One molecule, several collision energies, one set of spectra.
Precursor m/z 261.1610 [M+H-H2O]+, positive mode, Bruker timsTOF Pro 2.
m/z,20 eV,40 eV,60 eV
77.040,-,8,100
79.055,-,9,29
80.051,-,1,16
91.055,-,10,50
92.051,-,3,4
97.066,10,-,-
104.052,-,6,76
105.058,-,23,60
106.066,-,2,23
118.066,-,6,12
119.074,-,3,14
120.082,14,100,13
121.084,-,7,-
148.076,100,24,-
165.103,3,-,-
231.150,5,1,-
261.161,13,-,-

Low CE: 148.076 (C9H10NO+) most intense. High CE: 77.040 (C6H5+) most intense.
1. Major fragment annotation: 148.076 C9H10NO+, 120.082 C8H10N+, 119.074 C8H9N+, 118.066 C8H8N+, 106.066 C7H8N+, 105.058 C7H7N+, 104.052 C7H6N+, 97.066 C6H9O+
2. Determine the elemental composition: C15H22N2O3
3. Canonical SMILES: CN(C)c1cccc(C(=O)NCC2(O)CCOCC2)c1
